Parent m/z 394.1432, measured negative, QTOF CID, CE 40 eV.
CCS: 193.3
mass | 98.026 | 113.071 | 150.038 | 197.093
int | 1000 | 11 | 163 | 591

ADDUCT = [M+HCOO]-
FORMULA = C17H23N3O3S
FRAGMENTS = 197.093 C9H13N2O3-; 150.038 C8H8NS-; 98.026 C4H4NO2-
GROUPS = amide; thioether; benzene ring
SMILES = CCNC(=O)C(C)NC(=O)CCC(=O)N1CCSc2ccccc21
